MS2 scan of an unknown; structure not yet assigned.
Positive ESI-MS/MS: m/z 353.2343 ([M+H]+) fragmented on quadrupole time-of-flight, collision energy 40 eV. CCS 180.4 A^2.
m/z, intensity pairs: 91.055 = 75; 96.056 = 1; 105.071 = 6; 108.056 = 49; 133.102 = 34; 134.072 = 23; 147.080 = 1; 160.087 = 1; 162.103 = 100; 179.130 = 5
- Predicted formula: C21H28N4O
- Substructures: amide, aniline nitrogen, benzene ring, piperidine, pyrimidine
- Common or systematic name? 4-methyl-3-phenyl-N-[1-(pyrimidin-2-yl)piperidin-4-yl]pentanamide
- Connectivity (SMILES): CC(C)C(CC(=O)NC1CCN(c2ncccn2)CC1)c1ccccc1
